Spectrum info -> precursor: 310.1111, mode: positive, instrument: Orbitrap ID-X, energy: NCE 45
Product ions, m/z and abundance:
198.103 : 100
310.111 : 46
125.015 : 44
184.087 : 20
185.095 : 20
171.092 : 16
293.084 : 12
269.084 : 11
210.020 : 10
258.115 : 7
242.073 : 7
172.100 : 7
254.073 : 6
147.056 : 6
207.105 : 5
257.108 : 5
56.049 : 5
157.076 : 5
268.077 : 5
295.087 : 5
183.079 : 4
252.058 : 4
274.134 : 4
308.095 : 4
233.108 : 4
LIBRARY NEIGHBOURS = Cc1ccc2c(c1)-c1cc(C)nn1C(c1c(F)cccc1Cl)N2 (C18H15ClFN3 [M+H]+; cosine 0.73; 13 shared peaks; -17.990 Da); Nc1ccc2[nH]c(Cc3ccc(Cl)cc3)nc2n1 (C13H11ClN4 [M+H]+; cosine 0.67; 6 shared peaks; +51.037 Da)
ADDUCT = [M+H]+
CANDIDATE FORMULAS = C9H18F3NO7 (+0.9 ppm), C15H19NO4S (+1.1 ppm), C18H16ClN3 (+1.8 ppm), C12H20FNO5S (-2.6 ppm), C7H19Cl2F2N7 (-2.9 ppm); 20 CHNOPSFCl formulas within 5 ppm
FORMULA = C18H16ClN3
RDBE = 12
SMILES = c1ccc(C)c2c1-c1cc(C)nn1C(c1ccc(Cl)cc1)N2
NAME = 5-(4-chlorophenyl)-2,7-dimethyl-5,6-dihydropyrazolo[1,5-c]quinazoline
